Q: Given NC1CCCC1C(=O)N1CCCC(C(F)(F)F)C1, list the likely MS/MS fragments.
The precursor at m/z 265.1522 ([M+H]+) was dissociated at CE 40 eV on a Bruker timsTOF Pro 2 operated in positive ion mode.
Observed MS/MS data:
> 30 %	154.0844
5–30 %	67.0554, 69.0711, 84.0818, 95.0497, 112.0764, 117.0517, 180.0642
≤ 5 %	77.0209, 94.0655, 97.0453, 134.0784, 137.0577, 222.1103
